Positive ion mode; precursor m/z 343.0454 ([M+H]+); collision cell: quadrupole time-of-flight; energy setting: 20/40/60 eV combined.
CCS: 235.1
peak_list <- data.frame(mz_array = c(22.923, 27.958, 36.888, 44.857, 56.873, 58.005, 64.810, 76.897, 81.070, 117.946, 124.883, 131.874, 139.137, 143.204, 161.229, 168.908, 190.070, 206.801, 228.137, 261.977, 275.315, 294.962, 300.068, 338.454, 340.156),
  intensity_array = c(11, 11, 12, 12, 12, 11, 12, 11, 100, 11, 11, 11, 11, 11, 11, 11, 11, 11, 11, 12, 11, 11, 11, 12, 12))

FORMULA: C14H16BrFN2O2
PRECURSOR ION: C14H17BrFN2O2+
SMILES: NC(=O)C1CCCCC1NC(=O)c1cccc(Br)c1F
